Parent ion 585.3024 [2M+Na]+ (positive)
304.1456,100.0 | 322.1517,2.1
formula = C14H23N3OS
precursor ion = C28H46N6NaO2S2+
fragments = 304.1456 C14H23N3NaOS+
instrument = Bruker timsTOF Pro 2
collision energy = 20 eV
ccs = 257.4
